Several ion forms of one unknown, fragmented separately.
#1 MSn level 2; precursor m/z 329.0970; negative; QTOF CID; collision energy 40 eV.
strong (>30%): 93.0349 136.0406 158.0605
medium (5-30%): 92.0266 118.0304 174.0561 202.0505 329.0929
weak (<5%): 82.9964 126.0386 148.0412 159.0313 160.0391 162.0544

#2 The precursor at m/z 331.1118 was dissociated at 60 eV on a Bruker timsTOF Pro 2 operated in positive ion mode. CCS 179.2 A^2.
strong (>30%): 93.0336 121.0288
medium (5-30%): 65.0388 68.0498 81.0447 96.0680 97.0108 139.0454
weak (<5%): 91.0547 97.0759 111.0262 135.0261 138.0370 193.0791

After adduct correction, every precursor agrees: 330.1043 from 329.0970 as [M-H]-, 330.1045 from 331.1118 as [M+H]+.
1. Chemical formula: C17H18N2O3S
2. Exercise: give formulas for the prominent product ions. from the [M+H]+ precursor, 121.0288 C7H5O2+, 97.0108 C5H5S+, 96.0680 C5H8N2+, 93.0336 C6H5O+, 65.0388 C5H5+
3. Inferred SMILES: CN1C(=O)CCC(NC(=O)c2cccc(O)c2)C1c1cccs1
